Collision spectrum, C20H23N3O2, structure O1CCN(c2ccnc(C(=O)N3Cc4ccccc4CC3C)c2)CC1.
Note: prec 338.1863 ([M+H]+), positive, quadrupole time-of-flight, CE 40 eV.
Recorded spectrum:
Peak m/z: 163.0873; 131.0861; 234.1248; 338.1873; 91.0545; 129.0703; 146.0972; 190.0979; 191.0815; 135.0918
height: 100; 19; 10; 8; 7; 3; 3; 2; 2; 2
ann: C9H11N2O+; C10H11+; C12H16N3O2+; C20H24N3O2+; C7H7+; C10H9+; C10H12N+; C10H12N3O+; C10H11N2O2+; C8H11N2+
